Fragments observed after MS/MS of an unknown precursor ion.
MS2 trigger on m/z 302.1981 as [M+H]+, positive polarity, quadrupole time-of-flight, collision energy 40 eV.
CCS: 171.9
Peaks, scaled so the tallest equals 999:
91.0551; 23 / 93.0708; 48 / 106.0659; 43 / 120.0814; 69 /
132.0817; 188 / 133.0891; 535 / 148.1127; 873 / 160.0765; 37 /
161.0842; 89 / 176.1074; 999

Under [M+H]+, neutral M equals 302.1981 - 1.0073 = 301.1908 Da.
Entry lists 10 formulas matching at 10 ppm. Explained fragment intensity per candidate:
C16H23N5O +1.9 ppm, 100%
C13H24FN5O2 -1.9 ppm, 58%
C14H28N3O2P -3.6 ppm, 58%
Record: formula C16H23N5O; mass accuracy +1.9 ppm; RDBE 8; chosen by fragment support.
Main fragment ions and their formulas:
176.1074 C11H14NO+, loss of C5H10N4
160.0765 C10H10NO+, loss of C6H14N4
148.1127 C10H14N+, loss of C6H10N4O
133.0891 C9H11N+, loss of C7H13N4O
132.0817 C9H10N+, loss of C7H14N4O
120.0814 C8H10N+, loss of C8H14N4O
106.0659 C7H8N+, loss of C9H16N4O
Which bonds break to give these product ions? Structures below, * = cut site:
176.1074 *C(=O)c1ccc(C(C)C)nc1CC
148.1127 *c1ccc(C(C)C)nc1CC
120.0814 *c1ccc(C(C)C)nc1*
106.0659 *c1ccc(*)c(CC)n1
We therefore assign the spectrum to CCc1nc(C(C)C)ccc1C(=O)N(C)Cc1nncn1C, a compound of formula C16H23N5O.
